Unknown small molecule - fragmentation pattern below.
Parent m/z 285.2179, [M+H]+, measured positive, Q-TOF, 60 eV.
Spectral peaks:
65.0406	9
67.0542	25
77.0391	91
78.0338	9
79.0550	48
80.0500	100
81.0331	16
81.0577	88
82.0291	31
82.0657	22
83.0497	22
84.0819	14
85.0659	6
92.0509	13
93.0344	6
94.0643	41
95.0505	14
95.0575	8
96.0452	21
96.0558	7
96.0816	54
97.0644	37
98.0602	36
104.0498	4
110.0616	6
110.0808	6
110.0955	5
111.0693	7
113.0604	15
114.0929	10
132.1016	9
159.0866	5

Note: [M+H]+ assumed; M = 285.2179 - 1.0073 = 284.2106 Da.
Entry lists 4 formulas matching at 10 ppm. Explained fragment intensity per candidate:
C15H28N2O3 +2.2 ppm, 76%
C13H25FN6 -6.5 ppm, 71%
C8H25FN8O2 +7.6 ppm, 53%
Under C15H28N2O3, m/z 96.0452 reads as C5H6NO+; under C13H25FN6 it has no valid formula.
The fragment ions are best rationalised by C15H28N2O3 (delta +2.2 ppm, RDBE 3).
Product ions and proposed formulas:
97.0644 C6H9O+, loss of C9H20N2O2
96.0816 C6H10N+, loss of C9H19NO3
94.0643 C6H8N+, loss of C9H21NO3
81.0577 C5H7N+, loss of C10H22NO3
80.0500 C5H6N+, loss of C10H23NO3
79.0550 C6H7+, loss of C9H22N2O3
77.0391 C6H5+, loss of C9H24N2O3
Substructure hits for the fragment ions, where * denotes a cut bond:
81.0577 *CC1(CN*)CC1
80.0500 *CC1(CN*)CC1
The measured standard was rac-(3R,4R)-3,4-bis(hydroxymethyl)-N-{[1-(2-methylpropyl)cyclopropyl]methyl}pyrrolidine-1-carboxamide (C15H28N2O3), SMILES CC(C)CC1(CNC(=O)N2CC(CO)C(CO)C2)CC1.
